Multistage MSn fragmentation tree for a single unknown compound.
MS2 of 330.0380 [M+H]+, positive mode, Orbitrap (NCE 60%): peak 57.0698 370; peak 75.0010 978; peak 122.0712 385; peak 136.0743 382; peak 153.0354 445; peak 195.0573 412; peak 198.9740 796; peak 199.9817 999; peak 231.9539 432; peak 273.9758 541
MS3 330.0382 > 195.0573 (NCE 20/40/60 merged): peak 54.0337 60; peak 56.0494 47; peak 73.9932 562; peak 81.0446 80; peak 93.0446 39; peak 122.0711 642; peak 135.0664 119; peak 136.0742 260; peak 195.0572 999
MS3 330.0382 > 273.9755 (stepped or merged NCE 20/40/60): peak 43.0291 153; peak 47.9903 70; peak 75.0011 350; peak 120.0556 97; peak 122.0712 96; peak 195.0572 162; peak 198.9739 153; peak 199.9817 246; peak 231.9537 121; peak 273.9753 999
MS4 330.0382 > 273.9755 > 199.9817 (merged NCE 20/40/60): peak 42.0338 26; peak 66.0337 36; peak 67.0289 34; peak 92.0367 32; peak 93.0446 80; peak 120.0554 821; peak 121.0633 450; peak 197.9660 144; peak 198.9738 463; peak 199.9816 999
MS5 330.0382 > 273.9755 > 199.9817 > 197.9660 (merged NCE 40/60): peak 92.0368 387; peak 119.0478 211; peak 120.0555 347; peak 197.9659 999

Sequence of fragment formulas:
C11H17BrN5S+ -(C4H8Br)-> C7H9N5S+
C11H17BrN5S+ -(C4H8)-> C7H9BrN5S+
Composition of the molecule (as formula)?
C11H16BrN5S
2D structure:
Cc1c(Br)c(-c2nnc(NCC(C)C)s2)nn1C
